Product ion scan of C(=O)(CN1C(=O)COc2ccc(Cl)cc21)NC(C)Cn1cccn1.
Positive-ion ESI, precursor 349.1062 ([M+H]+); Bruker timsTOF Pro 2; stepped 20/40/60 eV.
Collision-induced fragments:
m=349.1073 i=22
m=331.0966 i=2
m=281.0699 i=59
m=224.0112 i=11
m=223.0276 i=5
m=196.0164 i=56
m=168.0215 i=100
m=152.9980 i=2
m=141.0105 i=38
m=140.0267 i=4
m=126.1029 i=8
m=125.0160 i=2
m=113.0155 i=10
m=111.0000 i=9
m=77.0391 i=5
